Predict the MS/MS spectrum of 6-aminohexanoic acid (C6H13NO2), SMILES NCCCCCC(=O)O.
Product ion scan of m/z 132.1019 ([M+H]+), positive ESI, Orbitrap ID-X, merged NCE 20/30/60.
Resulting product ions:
peaks <- data.frame(peak_mz = c(41.038, 55.018, 55.054, 67.054, 68.049, 69.069, 73.064, 79.054, 95.049, 96.080, 97.064, 114.091, 115.075, 132.101),
  rel = c(32, 4, 19, 4, 3, 96, 14, 36, 6, 21, 13, 100, 10, 23))
